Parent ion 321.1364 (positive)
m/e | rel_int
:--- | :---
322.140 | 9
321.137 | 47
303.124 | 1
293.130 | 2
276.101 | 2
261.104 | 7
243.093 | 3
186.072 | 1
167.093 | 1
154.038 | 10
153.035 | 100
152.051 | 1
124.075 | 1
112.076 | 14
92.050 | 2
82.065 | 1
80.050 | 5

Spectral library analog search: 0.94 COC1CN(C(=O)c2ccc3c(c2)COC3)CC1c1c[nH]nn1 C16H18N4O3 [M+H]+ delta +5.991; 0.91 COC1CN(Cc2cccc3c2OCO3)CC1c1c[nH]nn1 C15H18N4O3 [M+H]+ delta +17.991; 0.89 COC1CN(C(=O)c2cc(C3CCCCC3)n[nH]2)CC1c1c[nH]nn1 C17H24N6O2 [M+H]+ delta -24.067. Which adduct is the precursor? [M+H]+. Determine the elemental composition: C15H17FN4O3. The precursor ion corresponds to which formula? C15H18FN4O3+. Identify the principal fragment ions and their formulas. 153.035 C8H6FO2+; 112.076 C6H10NO+; 80.050 C5H6N+. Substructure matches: amide, alcohol, methoxy, benzene ring, pyrrolidine, aryl fluoride. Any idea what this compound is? {2-fluoro-4-[(3S,4S)-3-methoxy-4-(1H-1,2,3-triazol-4-yl)pyrrolidine-1-carbonyl]phenyl}methanol. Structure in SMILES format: COC1CN(C(=O)c2ccc(CO)c(F)c2)CC1c1c[nH]nn1. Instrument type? Bruker timsTOF Pro 2. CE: 20 eV. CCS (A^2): 174.3.
